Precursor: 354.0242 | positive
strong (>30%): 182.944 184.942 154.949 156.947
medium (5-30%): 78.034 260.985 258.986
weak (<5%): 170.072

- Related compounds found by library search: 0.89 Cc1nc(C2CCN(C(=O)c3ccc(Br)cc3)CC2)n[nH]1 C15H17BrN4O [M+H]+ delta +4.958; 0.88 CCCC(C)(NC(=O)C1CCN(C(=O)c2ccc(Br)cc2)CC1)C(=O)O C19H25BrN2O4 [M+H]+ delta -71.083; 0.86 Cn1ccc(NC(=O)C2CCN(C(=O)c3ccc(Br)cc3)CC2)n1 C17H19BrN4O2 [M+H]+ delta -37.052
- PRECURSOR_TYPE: [M+H]+
- Exact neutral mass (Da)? 353.0164
- From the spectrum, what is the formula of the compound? C17H12BrN3O
- Which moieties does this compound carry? amide, benzene ring, pyridine, aryl bromide
- Candidate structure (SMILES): O=C(c1cccc(Br)c1)N(c1ccccn1)c1ccccn1
- Instrument: Bruker timsTOF Pro 2
- Which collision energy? 40 eV
- CCS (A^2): 168.9
